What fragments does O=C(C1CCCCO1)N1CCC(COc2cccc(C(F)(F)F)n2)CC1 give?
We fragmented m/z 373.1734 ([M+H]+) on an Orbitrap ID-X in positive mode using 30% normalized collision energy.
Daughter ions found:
67.0540|2(C5H7+) 85.0645|42(C5H9O+) 98.0961|100(C6H12N+) 210.1487|10(C12H20NO2+) 261.1204|2(C12H16F3N2O+) 373.1724|6(C18H24F3N2O3+)
